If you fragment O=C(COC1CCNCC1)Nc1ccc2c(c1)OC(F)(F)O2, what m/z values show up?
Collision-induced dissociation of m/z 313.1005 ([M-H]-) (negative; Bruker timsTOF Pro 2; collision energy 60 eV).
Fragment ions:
Big peaks: [78.0352 106.0304]
Mid-size peaks: [76.0192 90.0354 104.0145 121.0155 132.0086 149.0100 172.0211]
Small peaks: [118.0297]
CCS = 172.9
